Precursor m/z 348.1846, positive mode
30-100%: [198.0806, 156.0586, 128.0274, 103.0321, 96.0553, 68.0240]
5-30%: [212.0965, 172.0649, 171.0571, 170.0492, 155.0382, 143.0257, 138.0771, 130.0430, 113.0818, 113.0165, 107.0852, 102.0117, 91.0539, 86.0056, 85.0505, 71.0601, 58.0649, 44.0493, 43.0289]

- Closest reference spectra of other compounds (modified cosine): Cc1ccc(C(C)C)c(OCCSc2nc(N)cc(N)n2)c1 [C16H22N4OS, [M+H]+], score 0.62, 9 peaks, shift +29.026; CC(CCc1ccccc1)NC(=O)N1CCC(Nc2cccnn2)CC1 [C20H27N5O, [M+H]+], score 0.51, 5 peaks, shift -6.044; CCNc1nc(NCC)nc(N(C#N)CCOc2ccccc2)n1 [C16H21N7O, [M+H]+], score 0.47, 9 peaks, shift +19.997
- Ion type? [M+H]+
- Monoisotopic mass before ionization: 347.1780
- What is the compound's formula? C17H25N5OS
- Total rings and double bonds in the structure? 8
- Functional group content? thioether; benzene ring
- SMILES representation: CCNc1nc(NC(C)C)nc(SCCOc2ccc(C)cc2)n1
- Compound: 4-N-ethyl-6-[2-(4-methylphenoxy)ethylsulfanyl]-2-N-propan-2-yl-1,3,5-triazine-2,4-diamine
- Instrument: Orbitrap ID-X
- Energy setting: NCE 60
